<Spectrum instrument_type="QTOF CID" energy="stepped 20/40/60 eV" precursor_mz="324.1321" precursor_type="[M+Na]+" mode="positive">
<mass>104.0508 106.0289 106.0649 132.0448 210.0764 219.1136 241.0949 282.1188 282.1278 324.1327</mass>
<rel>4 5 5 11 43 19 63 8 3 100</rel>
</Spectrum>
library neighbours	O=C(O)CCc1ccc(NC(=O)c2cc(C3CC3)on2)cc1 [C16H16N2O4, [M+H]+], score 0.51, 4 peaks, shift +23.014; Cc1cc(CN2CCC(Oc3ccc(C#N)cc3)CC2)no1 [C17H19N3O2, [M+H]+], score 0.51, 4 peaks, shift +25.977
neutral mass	301.1426
formula	C16H19N3O3
precursor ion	C16H19N3NaO3+
fragments	282.1188 C14H17N3NaO2+; 241.0949 C12H14N2NaO2+; 210.0764 C11H11N2NaO+; 132.0448 C8H6NO+; 106.0649 C7H8N+
groups	amide; aniline nitrogen; benzene ring; morpholine
smiles	Cc1cc(CNc2cccc(C(=O)N3CCOCC3)c2)no1
